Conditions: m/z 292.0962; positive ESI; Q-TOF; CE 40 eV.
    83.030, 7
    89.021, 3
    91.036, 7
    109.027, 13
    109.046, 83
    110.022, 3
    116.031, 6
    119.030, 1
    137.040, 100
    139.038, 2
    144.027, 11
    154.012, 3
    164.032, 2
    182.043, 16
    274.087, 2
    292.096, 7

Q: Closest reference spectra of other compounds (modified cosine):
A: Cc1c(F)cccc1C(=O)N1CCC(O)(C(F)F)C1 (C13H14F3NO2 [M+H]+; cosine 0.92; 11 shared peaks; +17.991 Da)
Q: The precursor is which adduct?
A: [M+H]+
Q: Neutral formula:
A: C13H13F4NO2
Q: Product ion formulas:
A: 182.043 C6H7F3NO2+, 137.040 C8H6FO+, 110.022 C3H3F3N+, 109.046 C4H7F2O+, 91.036 C4H5F2+
Q: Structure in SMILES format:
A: Cc1ccc(F)cc1C(=O)N1CCC(O)(C(F)(F)F)C1
